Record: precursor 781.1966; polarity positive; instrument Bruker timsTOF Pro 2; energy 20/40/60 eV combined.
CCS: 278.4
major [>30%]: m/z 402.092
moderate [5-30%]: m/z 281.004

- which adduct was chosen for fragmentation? [2M+Na]+
- neutral_monoisotopic_mass: 379.1024
- So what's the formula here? C17H21N3O3S2
- Annotation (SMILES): Cc1ccc(NC(=O)c2cc(S(=O)(=O)N3CCSCC3)c[nH]2)cc1C
- Proper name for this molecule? N-(3,4-dimethylphenyl)-4-(thiomorpholine-4-sulfonyl)-1H-pyrrole-2-carboxamide
